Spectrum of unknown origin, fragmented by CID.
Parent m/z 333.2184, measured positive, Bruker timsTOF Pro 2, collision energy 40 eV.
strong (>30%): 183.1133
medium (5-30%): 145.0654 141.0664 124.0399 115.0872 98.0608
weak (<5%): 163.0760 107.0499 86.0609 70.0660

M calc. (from [M+H]+): 333.2184 - 1.0073 = 332.2111 Da
Against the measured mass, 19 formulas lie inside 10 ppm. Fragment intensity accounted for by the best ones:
C16H29FN2O4 0.0 ppm, 84%
C19H28N2O3 +3.4 ppm, 98%
C13H29N6O2P +6.5 ppm, 94%
C16H32N2O3S -6.7 ppm, 84%
C12H25FN8O2 +8.0 ppm, 94%
C19H28N2O3 (+3.4 ppm, RDBE 7) gives the best fit to the product ions.
Explained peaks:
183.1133 C9H15N2O2+, loss of C10H14O
145.0654 C10H9O+, loss of C9H20N2O2
141.0664 C6H9N2O2+, loss of C13H20O
124.0399 C6H6NO2+, loss of C13H23NO
115.0872 C5H11N2O+, loss of C14H18O2
107.0499 C7H7O+, loss of C12H22N2O2
98.0608 C5H8NO+, loss of C14H21NO2
Record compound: 1-[4-(4-tert-butylphenoxy)butanoyl]pyrrolidine-3-carboxamide [C19H28N2O3] CC(C)(C)c1ccc(OCCCC(=O)N2CCC(C(N)=O)C2)cc1
Mirror-image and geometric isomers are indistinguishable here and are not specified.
